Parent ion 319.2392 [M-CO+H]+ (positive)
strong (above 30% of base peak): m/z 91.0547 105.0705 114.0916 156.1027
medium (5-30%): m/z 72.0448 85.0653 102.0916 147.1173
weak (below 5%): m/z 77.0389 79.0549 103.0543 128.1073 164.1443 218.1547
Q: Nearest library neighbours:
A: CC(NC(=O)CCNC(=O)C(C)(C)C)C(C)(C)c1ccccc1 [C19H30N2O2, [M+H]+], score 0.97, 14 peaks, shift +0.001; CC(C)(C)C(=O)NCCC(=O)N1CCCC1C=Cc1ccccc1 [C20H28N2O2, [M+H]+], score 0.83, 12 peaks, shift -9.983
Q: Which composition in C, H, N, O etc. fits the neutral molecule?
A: C20H30N2O3
Q: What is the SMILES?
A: CCCC(=O)N1CCCC1C(=O)NCC(C)(C)c1ccc(OC)cc1
Q: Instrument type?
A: Bruker timsTOF Pro 2
Q: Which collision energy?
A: 40 eV
Q: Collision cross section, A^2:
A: 184.5
